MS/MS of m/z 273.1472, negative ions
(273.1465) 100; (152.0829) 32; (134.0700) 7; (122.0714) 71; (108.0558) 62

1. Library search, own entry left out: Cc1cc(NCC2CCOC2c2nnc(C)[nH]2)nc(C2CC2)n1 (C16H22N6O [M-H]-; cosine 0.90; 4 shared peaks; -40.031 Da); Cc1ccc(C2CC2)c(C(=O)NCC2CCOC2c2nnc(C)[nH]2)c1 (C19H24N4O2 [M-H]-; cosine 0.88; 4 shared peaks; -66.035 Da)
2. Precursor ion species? [M-H]-
3. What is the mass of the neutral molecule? 274.1542
4. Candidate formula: C13H18N6O
5. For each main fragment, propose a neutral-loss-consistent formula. 152.0829 C7H10N3O-, 122.0714 C6H8N3-, 108.0558 C5H6N3-
6. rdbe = 8
7. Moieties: pyrimidine
8. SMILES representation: Cc1nccc(NCC2CCOC2c2nnc(C)[nH]2)n1
9. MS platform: Bruker timsTOF Pro 2
10. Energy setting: 20/40/60 eV combined
11. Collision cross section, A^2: 187.0
